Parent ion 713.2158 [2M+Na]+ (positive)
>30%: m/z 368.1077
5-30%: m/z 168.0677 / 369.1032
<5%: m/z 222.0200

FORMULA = C17H19N3O3S
PRECURSOR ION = C34H38N6NaO6S2+
RDBE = 10
SMILES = CS(=O)(=O)NCC(=O)Nc1ccc(N2CCc3ccccc32)cc1
NAME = N-[4-(2,3-dihydro-1H-indol-1-yl)phenyl]-2-methanesulfonamidoacetamide
INSTRUMENT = Bruker timsTOF Pro 2
COLLISION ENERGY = 60 eV
CCS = 260.0
